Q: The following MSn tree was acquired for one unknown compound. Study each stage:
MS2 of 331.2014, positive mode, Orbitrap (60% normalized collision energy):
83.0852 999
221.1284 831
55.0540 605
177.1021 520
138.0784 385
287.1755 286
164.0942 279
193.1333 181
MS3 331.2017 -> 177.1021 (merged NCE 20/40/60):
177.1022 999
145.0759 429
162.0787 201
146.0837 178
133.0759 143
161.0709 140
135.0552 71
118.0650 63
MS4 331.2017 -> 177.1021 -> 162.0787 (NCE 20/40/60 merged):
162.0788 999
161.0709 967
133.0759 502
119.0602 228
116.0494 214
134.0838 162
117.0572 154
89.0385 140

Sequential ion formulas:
C19H27N2O3+ -(C9H14O2)-> C10H13N2O+ -(CH3)-> C9H10N2O+
Question: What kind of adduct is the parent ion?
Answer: [M+H]+
Question: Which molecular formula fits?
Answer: C19H26N2O3
Question: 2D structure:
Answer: COc1cc(NC(=O)C2CCCCC2)ccc1N1CCCCC1=O
